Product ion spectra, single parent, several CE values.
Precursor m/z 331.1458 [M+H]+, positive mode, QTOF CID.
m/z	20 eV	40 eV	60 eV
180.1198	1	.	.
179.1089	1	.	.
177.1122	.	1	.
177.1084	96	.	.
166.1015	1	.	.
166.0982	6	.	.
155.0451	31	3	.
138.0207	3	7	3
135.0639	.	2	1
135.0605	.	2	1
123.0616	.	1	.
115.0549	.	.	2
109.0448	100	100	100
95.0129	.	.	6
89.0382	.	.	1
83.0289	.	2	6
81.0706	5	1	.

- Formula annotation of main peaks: 177.1084 C12H14F+, 155.0451 C6H7N2O3+, 109.0448 C7H6F+
- Molecular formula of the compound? C18H19FN2O3
- Molecular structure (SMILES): NC(=O)c1ccc(C(=O)NC(c2ccc(F)cc2)C2CCCC2)o1
